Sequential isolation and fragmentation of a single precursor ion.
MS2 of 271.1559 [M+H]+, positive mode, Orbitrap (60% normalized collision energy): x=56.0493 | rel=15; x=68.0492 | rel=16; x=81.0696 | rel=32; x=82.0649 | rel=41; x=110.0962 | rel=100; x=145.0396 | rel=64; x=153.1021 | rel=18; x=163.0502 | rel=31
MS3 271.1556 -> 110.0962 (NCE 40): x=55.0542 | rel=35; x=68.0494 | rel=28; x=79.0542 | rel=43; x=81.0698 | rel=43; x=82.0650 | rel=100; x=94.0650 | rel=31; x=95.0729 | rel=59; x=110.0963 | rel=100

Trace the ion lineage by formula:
C15H19N4O+ -(C8H7N3O)-> C7H12N+
Question: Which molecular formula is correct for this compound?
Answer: C15H18N4O
Question: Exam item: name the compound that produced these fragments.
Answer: Facinicline
Question: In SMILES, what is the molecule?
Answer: c1ccc2c(C(=O)NC3CN4CCC3CC4)n[nH]c2c1
